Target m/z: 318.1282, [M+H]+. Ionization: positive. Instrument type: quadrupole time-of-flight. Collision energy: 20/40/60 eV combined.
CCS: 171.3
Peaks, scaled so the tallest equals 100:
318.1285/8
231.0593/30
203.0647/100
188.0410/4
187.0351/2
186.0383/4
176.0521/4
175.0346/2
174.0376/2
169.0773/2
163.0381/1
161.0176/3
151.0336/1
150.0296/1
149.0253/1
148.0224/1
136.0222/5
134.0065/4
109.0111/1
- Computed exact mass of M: 317.1198
- State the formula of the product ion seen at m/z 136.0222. C7H6NS+
- Formula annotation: C16H19N3O2S
- Calc. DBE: 9
- Translate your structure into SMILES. O=C(C1CCCN1c1nc2ccccc2s1)N1CCOCC1
